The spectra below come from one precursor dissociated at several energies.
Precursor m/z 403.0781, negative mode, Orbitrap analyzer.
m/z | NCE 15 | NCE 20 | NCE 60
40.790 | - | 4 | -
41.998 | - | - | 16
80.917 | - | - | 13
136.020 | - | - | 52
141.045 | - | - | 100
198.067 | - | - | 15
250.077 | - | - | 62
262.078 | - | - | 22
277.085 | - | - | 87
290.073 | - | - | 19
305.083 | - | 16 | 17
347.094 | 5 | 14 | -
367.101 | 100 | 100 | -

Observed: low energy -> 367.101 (C19H13F2N4O2-) base peak; high energy -> 141.045 (C9H5N2-) base peak.
What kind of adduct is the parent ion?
[M+Cl]-
Fragmentation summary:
367.101 C19H13F2N4O2-; 347.094 C19H12FN4O2-; 198.067 C11H8N3O-; 141.045 C9H5N2-; 136.020 C10H2N-; 41.998 CNO-
Provide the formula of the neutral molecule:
C19H14F2N4O2
Structure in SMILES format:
Cc1nnc(-c2cc3ccccc3n2CC(=O)Nc2ccc(F)cc2F)o1
